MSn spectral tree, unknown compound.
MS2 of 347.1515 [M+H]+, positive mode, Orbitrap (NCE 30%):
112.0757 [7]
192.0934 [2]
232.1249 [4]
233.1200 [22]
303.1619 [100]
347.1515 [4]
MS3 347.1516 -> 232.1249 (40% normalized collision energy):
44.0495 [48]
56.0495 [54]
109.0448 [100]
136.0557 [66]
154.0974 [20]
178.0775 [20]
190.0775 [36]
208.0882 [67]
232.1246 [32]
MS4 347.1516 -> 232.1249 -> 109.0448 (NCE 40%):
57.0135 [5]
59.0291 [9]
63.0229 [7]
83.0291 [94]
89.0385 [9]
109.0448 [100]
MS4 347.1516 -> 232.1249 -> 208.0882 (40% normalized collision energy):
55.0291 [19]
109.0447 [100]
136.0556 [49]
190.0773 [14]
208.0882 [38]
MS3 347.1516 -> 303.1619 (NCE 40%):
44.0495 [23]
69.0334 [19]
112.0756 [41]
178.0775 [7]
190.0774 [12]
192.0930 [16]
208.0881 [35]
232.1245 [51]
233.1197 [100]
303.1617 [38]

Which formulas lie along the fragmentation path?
C17H20FN4O3+ -(CO2)-> C16H20FN4O+
Which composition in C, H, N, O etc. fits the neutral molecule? C17H19FN4O3
Tentative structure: CC(C)(C(=O)O)C(=O)N1CCn2c(Cc3ccccc3F)nnc2C1
